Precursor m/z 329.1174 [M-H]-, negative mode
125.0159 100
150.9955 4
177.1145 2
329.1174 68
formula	C17H19ClN4O
precursor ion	C17H18ClN4O-
name	2-(4-CHLOROPHENYL)-N-[2-(PIPERIDIN-1-YL)PYRIMIDIN-5-YL]ACETAMIDE
smiles	O=C(Cc1ccc(Cl)cc1)Nc1cnc(N2CCCCC2)nc1
instrument	Orbitrap ID-X, MSn scans merged into one pseudo-MS2
collision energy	merged NCE 20/30/40/60
